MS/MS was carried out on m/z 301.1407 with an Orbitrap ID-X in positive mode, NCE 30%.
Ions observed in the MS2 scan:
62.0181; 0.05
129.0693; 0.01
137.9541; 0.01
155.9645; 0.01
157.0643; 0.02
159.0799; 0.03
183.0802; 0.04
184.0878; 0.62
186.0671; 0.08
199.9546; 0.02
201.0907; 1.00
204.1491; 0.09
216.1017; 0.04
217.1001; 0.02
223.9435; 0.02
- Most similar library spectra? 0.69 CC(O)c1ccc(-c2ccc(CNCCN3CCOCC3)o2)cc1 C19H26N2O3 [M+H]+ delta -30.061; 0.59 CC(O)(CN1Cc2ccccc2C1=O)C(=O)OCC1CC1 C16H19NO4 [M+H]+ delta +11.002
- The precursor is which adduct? [M+H]+
- Possible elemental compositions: C14H16N6O2 (-0.2 ppm), C19H18F2O (+2.8 ppm), C13H20N2O6 (+4.3 ppm); 19 CHNOPSFCl formulas within 5 ppm
- What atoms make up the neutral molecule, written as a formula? C14H16N6O2
- Give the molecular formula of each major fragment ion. 216.1017 C13H14NO2+; 201.0907 C13H13O2+; 183.0802 C13H11O+
- rdbe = 10
- Deduced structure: CC(O)c1ccc(-c2ccc(CNn3nnnc3N)o2)cc1
